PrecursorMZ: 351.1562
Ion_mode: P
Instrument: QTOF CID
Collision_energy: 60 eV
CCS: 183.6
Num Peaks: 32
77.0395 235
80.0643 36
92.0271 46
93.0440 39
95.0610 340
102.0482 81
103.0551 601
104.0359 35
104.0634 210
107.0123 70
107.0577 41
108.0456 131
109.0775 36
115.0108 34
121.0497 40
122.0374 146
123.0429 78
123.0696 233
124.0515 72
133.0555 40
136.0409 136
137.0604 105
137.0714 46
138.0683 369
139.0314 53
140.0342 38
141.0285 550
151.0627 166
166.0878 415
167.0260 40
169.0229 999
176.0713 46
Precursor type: [M+H]+
exact_mass_neutral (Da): 350.1478
Assign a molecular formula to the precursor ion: C17H23N2O6+
Peak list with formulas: 166.0878 C9H12NO2+, 151.0627 C8H9NO2+, 138.0683 C8H10O2+, 136.0409 C7H6NO2+, 123.0696 C7H9NO+, 122.0374 C7H6O2+, 95.0610 C5H7N2+, 77.0395 C6H5+
Which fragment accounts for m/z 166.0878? C9H12NO2+
Assign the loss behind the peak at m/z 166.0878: C8H11NO4
Peaks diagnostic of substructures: 77.0395 = phenyl
Anyone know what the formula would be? C17H22N2O6
RDBE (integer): 8
Present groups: carboxylic acid; amide; lactam; methoxy; benzene ring
Inferred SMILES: c1c(OC)cc(OC)cc1N1CC(C(=O)N(C)CCC(=O)O)CC1=O
